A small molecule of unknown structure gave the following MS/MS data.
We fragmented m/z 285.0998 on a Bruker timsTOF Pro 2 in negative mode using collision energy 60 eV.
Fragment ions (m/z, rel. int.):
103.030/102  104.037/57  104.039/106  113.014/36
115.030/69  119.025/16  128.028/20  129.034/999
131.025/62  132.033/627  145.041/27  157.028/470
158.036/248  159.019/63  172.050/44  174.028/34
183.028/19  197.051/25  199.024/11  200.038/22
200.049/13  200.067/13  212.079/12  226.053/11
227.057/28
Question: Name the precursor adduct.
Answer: [M-H]-
Question: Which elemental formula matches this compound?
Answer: C14H14N4O3
Question: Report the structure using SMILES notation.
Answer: O=c1[nH]c2cccc(-c3nc(C4CCCOC4)no3)c2[nH]1
